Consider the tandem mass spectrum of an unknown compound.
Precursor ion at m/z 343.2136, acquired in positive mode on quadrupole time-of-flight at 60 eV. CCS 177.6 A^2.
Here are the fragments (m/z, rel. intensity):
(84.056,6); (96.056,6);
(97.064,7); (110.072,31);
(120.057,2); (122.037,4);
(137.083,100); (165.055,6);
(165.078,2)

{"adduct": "[M+H]+", "neutral_mass": "342.2056", "formula": "C19H26N4O2", "rdbe": "9", "smiles": "Cc1ccc(C(C)C)cc1OC(C)C(=O)N1CCn2c(C)nnc2C1"}
